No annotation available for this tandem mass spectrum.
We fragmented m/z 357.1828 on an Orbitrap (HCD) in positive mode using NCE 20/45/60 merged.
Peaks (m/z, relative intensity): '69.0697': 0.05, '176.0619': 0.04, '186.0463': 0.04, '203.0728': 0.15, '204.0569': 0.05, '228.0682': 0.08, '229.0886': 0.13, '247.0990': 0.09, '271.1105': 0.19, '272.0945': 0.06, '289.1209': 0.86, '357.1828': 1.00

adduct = [M+H]+
formula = C18H21FN6O
smiles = OCCNc1nc(NC2CCCC2)nc2c1cnn2-c1ccc(F)cc1
